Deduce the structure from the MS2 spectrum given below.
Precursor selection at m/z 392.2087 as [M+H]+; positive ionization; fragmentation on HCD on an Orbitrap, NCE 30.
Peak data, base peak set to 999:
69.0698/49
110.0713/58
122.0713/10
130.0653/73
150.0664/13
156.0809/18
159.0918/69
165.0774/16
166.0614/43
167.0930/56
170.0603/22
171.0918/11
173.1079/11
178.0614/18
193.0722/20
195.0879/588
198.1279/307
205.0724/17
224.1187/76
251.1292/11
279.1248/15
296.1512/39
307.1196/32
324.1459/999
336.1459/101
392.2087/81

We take [M+H]+, so the intact neutral weighs 392.2087 - 1.0073 = 391.2014 Da.
Tolerance 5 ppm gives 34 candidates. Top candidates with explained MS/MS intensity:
C13H27FN9O2P +1.2 ppm, 99%
C22H25N5O2 +1.5 ppm, 100%
C22H33NOS2 +2.7 ppm, 84%
C14H29N7O4S +3.2 ppm, 75%
C12H31F2N7OS2 +3.7 ppm, 73%
The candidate C22H25N5O2 wins on explained fragment intensity; error +1.5 ppm, RDBE 13.
My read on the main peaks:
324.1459 C17H18N5O2+, loss of C5H8
224.1187 C14H14N3+, loss of C8H12N2O2
198.1279 C14H16N+, loss of C8H10N4O2
195.0879 C8H11N4O2+, loss of C14H15N
167.0930 C7H11N4O+, loss of C15H15NO
159.0918 C10H11N2+, loss of C12H15N3O2
130.0653 C9H8N+, loss of C13H18N4O2
110.0713 C5H8N3+, loss of C17H18N2O2; histidine immonium
69.0698 C5H9+, loss of C17H17N5O2
Suggested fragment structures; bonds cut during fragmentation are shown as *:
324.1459 *C12CC3C(=O)NC(Cc4cnc[nH]4)C(=O)N3C1Nc1ccccc12
198.1279 *CC1(C(C)(C)C=C)c2ccccc2NC1*
195.0879 *C1C(=O)NC(Cc2cnc[nH]2)C(=O)N1*
110.0713 *NC(*)Cc1cnc[nH]1
Matched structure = 3,12-Dihydroroquefortine, C22H25N5O2, C12Nc3ccccc3C1(C(C)(C)C=C)CC1C(=O)NC(Cc3cnc[nH]3)C(=O)N12
Class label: Indoles and derivatives / Pyrroloindoles
Which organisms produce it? Penicillium roqueforti, Penicillium hirsutum
